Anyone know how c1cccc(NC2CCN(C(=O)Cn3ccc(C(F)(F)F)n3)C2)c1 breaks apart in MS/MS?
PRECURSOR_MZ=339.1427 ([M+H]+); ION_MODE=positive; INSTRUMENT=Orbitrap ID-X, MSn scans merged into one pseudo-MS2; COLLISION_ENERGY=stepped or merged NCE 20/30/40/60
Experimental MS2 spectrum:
Peak m/z | abundance | annotation
65.039 | 7 | 
70.065 | 97 | C4H8N+
82.065 | 20 | C5H8N+
91.054 | 21 | C7H7+
94.065 | 14 | C6H8N+
118.065 | 38 | C8H8N+
130.065 | 17 | C9H8N+
149.032 | 38 | C5H4F3N2+
157.076 | 9 | C10H9N2+
246.085 | 34 | C10H11F3N3O+
299.130 | 10 | C16H16FN4O+
339.142 | 100 | C16H18F3N4O+
